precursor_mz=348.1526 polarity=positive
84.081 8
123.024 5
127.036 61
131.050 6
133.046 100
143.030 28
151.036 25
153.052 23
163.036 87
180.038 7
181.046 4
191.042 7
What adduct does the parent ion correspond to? [M+H]+. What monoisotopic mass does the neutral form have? 347.1445. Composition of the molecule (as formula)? C18H19F2N3O2. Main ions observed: 181.046 C10H7F2O+; 163.036 C10H5F2+; 153.052 C9H7F2+; 151.036 C9H5F2+; 127.036 C7H5F2+; 84.081 C5H10N+. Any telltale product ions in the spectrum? 84.081 = tetrahydropyridinium (piperidine type). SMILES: Cc1noc(C2CCN(C(=O)C3CC3c3cccc(F)c3F)CC2)n1. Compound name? 1-[2-(2,3-difluorophenyl)cyclopropanecarbonyl]-4-(3-methyl-1,2,4-oxadiazol-5-yl)piperidine. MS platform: Bruker timsTOF Pro 2. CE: 60 eV. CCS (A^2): 181.5.
